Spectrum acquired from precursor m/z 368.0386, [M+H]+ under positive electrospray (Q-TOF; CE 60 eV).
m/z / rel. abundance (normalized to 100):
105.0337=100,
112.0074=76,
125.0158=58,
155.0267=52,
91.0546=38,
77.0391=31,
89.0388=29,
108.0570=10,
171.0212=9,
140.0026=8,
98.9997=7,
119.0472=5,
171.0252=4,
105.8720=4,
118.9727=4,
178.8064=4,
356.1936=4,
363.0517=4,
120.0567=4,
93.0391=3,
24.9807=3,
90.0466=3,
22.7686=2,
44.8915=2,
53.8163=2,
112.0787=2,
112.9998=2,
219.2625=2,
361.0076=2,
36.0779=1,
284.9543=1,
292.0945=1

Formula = C13H18ClNO5S2
Smiles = COc1cc(C)c(S(=O)(=O)NCC2(S(C)(=O)=O)CC2)cc1Cl
Name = 5-chloro-N-[(1-methanesulfonylcyclopropyl)methyl]-4-methoxy-2-methylbenzene-1-sulfonamide
